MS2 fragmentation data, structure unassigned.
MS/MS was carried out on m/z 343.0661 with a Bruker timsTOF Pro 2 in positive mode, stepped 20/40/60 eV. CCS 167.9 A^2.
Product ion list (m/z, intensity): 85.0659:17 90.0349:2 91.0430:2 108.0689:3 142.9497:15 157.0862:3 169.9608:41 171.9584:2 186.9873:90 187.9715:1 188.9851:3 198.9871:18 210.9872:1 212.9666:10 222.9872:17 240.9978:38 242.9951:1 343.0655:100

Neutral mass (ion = [M+H]+): 343.0661 - 1.0073 = 342.0588 Da.
The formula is C14H19BrN2O3 (+2.7 ppm, RDBE 6).
Fragment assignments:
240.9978 C9H10BrN2O+, loss of C5H10O2
222.9872 C9H8BrN2+, loss of C5H12O3
212.9666 C7H6BrN2O+, loss of C7H14O2
198.9871 C7H8BrN2+, loss of C7H12O3
186.9873 C6H8BrN2+, loss of C8H12O3
169.9608 C6H5BrN+, loss of C8H15NO3
85.0659 C5H9O+, loss of C9H11BrN2O2
For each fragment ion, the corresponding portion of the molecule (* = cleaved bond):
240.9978 *CCC(=O)Nc1ccc(Br)c(C)n1
212.9666 *C(=O)Nc1ccc(Br)c(C)n1
186.9873 *Nc1ccc(Br)c(C)n1
169.9608 *c1ccc(Br)c(C)n1
Record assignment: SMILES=Cc1nc(NC(=O)CCOCC2CCCO2)ccc1Br; formula=C14H19BrN2O3
